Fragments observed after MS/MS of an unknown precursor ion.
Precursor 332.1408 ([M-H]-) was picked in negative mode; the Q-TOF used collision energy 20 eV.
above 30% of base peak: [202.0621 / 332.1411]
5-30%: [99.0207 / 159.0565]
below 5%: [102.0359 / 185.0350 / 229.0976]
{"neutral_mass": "333.1477", "precursor_ion": "C20H18N3O2-", "fragments": "202.0621 C10H8N3O2-; 185.0350 C10H5N2O2-; 159.0565 C9H7N2O-; 99.0207 C3H3N2O2-", "formula": "C20H19N3O2", "rdbe": "13", "groups": "amide, nitrile, benzene ring", "smiles": "CC1(NC(=O)CNC(=O)c2ccc(C#N)cc2)Cc2ccccc2C1"}
